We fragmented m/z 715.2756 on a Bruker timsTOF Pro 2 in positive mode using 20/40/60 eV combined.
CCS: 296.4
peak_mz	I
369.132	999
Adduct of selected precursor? [2M+Na]+. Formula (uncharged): C20H18N4O2.
